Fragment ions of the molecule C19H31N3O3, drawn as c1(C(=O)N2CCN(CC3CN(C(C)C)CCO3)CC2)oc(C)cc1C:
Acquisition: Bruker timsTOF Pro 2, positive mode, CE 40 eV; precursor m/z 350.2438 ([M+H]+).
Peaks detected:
Weak (below 5%): [350.2455 116.1079 127.0873 180.1019 99.0919]
Medium (5-30%): [142.1231 166.0867 221.1292 192.1024 109.0650 100.0761]
Strong (above 30% of base peak): [123.0445]
